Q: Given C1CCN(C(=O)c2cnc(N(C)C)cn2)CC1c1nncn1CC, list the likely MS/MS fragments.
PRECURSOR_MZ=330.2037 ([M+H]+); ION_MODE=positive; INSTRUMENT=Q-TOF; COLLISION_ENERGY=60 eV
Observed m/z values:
80.0375,0.50;95.0608,1.00;122.0718,0.06;150.0664,0.05
CCS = 181.7
